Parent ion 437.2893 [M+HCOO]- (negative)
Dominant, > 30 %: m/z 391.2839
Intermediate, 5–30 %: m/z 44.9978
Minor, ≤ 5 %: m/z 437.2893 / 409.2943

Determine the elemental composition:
C24H40O4
Assign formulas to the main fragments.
391.2839 C24H39O4-, 44.9978 CHO2-
Losses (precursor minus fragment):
CH2O2 (formic acid from the adduct) to 391.2839
What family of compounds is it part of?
Bile acids, alcohols and derivatives
Biosynthetic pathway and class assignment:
Terpenoids > Steroids
Key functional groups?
carboxylic acid, alcohol, steroid-type tetracycle
Compound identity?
Hyodeoxycholic acid
2D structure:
OC1CCC2(C)C(C1)C(O)CC1C3CCC(C(C)CCC(=O)O)C3(C)CCC12
In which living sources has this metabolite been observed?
Mus musculus, Ginkgo biloba
Which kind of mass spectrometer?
Orbitrap ID-X
Collision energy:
15% (normalized)
